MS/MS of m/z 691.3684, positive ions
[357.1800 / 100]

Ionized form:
[2M+Na]+
Neutral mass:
334.1893
Molecular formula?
C18H26N2O4
Instrument:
Bruker timsTOF Pro 2
Energy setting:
20 eV
Collision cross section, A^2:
246.0
